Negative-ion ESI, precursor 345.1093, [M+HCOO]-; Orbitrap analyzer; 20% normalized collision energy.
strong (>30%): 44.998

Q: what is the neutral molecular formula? C16H16N2O4. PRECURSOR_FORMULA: C17H17N2O6-. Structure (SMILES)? Cc1cc(OC2CCN(C(=O)c3cccnc3)C2)cc(=O)o1.
